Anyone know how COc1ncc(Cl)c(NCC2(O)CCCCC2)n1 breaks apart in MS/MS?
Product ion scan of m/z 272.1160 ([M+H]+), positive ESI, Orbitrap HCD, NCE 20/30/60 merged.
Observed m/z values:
55.054=10
67.054=43
81.044=3
90.010=3
91.054=3
93.070=8
95.085=32
103.005=3
117.021=5
121.040=6
128.985=8
143.001=39
145.016=3
160.027=100
172.027=6
254.106=94
272.117=71
